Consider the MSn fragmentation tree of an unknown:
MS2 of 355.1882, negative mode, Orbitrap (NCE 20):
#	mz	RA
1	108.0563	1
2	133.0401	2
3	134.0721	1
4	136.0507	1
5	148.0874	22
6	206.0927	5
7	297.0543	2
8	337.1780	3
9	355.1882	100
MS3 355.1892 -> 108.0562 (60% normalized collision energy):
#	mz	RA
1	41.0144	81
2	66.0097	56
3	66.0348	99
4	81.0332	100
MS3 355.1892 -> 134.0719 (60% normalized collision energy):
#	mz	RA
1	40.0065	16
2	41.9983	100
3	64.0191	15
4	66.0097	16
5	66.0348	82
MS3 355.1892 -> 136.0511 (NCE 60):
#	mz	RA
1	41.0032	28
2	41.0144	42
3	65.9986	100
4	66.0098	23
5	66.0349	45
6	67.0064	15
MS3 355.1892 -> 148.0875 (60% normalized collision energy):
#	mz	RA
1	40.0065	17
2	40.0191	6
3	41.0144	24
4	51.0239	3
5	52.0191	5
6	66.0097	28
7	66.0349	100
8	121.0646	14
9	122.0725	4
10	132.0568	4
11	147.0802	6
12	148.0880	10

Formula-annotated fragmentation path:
C18H23N6O2- -(C13H17N3O2)-> C5H6N3-
C18H23N6O2- -(C11H15N3O2)-> C7H8N3-
C18H23N6O2- -(C12H17N3O)-> C6H6N3O-
C18H23N6O2- -(C10H13N3O2)-> C8H10N3-
adduct: [M-H]-
formula: C18H24N6O2
smiles: CN(C)c1ncccc1C(=O)NCC1CCC(c2nc(C3CC3)n[nH]2)O1
name: N-{[(2R,5S)-5-(3-cyclopropyl-1H-1,2,4-triazol-5-yl)oxolan-2-yl]methyl}-2-(dimethylamino)pyridine-3-carboxamide
